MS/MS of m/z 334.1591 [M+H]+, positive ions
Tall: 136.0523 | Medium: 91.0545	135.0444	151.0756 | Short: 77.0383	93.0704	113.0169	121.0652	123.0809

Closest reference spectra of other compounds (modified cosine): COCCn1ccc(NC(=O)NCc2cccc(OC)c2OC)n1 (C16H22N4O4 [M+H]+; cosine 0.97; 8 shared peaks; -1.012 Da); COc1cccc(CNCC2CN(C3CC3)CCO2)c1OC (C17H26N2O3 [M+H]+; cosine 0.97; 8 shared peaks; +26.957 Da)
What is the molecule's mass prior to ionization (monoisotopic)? 333.1511
Formula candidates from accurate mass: C25H19N (+0.2 ppm), C17H23N3O2S (+2.2 ppm), C11H23ClF3N5O (-7.5 ppm); 47 CHNOPSFCl formulas within 10 ppm
Predicted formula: C17H23N3O2S
What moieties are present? methoxy; secondary amine; benzene ring; piperidine; thiazole
Putative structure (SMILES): COc1c(CNC2CCN(c3nccs3)CC2)cccc1OC
Which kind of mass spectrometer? Bruker timsTOF Pro 2
CE: 40 eV
CCS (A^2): 174.2
